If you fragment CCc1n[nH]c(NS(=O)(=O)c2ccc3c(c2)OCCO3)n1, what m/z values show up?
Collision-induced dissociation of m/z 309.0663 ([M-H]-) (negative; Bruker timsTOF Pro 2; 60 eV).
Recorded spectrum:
tall	95.0139	107.0140 [C6H3O2-]	111.0683 [C4H7N4-]	122.0238	123.0088	135.0460 [C8H7O2-]	137.0471
medium	63.9614 [O2S-]	94.0296	109.0290 [C6H5O2-]	110.0606	120.0196	120.0562	121.0637	132.0322	134.0244	163.0624	174.0548	189.0779	199.0076 [C8H7O4S-]
CCS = 171.6
